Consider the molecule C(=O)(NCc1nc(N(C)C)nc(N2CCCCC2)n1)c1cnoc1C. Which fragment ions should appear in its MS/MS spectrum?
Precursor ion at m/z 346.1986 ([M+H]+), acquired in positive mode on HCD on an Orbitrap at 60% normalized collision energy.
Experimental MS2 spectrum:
43.0179 | 9 C2H3O+ / 57.0447 | 5 / 68.0129 | 3 C3H2NO+
69.0698 | 4 C5H9+ / 71.0603 | 17 / 84.0807 | 9 C5H10N+
110.0236 | 26 C5H4NO2+ / 110.0712 | 58 / 111.0916 | 22
127.0978 | 3 / 150.1025 | 35 / 208.1558 | 50 C10H18N5+
221.1636 | 3 / 235.1666 | 9 C11H19N6+ / 237.1824 | 100 C11H21N6+
263.1614 | 7 C12H19N6O+
